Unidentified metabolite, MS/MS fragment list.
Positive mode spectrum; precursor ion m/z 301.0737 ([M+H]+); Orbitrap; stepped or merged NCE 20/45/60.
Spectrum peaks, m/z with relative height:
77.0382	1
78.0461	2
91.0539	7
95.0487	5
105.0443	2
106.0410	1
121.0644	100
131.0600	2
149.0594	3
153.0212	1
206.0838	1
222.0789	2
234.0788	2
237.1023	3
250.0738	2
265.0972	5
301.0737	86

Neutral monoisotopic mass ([M+H]+): 301.0737 - 1.0073 = 300.0664 Da
25 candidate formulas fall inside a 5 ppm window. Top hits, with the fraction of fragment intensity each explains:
C15H13N2O3P +0.1 ppm, 93%
C16H13ClN2O2 -0.4 ppm, 97%
C7H15ClFN6O2P -0.8 ppm, 97%
C14H9FN4O3 +1.9 ppm, 92%
Result: C16H13ClN2O2 (-0.4 ppm, RDBE 11). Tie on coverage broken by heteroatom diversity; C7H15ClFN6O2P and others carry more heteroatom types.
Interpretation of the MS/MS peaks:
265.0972 C16H13N2O2+, loss of hydrogen chloride (ClH)
149.0594 C9H9O2+, loss of C7H5ClN2
121.0644 C8H9O+, loss of C8H5ClN2O
95.0487 C6H7O+, loss of C10H7ClN2O
91.0539 C7H7+, loss of C9H7ClN2O2
Portions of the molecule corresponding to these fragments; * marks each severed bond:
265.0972 *c1nc2ccccc2n1CC(=O)c1ccc(OC)cc1
149.0594 *CC(=O)c1ccc(OC)cc1
121.0644 *CC(=O)c1ccc(*)cc1
95.0487 *Oc1ccc(*)cc1
ID: COc1ccc(C(=O)Cn2c(Cl)nc3ccccc32)cc1  FORMULA: C16H13ClN2O2
